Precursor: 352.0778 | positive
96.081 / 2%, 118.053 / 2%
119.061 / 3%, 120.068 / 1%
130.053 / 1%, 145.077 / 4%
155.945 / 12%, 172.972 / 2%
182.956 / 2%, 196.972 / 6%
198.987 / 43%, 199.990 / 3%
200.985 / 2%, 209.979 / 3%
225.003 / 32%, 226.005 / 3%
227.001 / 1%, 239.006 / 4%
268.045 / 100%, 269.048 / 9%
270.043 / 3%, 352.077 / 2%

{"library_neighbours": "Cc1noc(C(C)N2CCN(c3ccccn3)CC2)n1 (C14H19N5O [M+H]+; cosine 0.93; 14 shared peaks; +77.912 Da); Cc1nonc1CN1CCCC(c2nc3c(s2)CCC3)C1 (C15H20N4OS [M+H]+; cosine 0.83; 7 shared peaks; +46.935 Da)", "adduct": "[M+H]+", "formula": "C14H18BrN5O", "smiles": "Cc1noc(C(C)N2CCN(c3ncccc3Br)CC2)n1", "instrument": "Bruker timsTOF Pro 2", "collision_energy": "20/40/60 eV combined", "ccs": "169.7"}
